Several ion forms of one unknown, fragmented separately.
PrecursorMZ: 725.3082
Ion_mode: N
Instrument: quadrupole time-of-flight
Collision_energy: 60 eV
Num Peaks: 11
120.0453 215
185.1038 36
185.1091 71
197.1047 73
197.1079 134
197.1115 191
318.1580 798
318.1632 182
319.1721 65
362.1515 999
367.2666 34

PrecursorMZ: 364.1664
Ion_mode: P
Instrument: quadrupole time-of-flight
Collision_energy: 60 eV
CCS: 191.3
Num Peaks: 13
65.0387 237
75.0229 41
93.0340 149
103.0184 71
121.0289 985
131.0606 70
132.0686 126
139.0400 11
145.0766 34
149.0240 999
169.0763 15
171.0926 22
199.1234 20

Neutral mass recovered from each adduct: 363.1577 from 725.3082 as [2M-H]-, 363.1591 from 364.1664 as [M+H]+.
Assigned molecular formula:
C21H21N3O3
Fragment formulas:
from the [M+H]+ precursor, 149.0240 C8H5O3+; 132.0686 C8H8N2+; 121.0289 C7H5O2+; 93.0340 C6H5O+; 65.0387 C5H5+
Annotation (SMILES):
O=C(O)c1ccc(C(=O)N2CCC(Cc3nc4ccccc4[nH]3)CC2)cc1
